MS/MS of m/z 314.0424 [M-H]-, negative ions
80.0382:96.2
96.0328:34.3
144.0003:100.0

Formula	C12H11F2N3O3S
Fragments	80.0382 C4H4N2-
Groups	aniline nitrogen, sulfonamide, benzene ring, pyrazole, aryl fluoride
Smiles	Cc1[nH]ncc1S(=O)(=O)N1CCOc2cc(F)c(F)cc21
Instrument	Bruker timsTOF Pro 2
Collision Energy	40 eV
Ccs	158.1
